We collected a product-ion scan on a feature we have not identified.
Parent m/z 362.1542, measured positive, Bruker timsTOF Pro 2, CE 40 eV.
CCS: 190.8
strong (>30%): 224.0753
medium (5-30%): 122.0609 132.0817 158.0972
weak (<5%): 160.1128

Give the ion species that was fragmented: [M+H]+. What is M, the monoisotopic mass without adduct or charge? 361.1460. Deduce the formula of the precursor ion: C18H24N3O3S+. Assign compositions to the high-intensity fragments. 224.0753 C11H14NO2S+; 160.1128 C11H14N+; 158.0972 C11H12N+; 132.0817 C9H10N+; 122.0609 C7H8NO+. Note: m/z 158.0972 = C11H12N+. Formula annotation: C18H23N3O3S. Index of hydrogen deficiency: 9. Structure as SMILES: Cc1c(C(=O)NC(C)c2ccc(N3CCCS3(=O)=O)cc2)ccn1C.
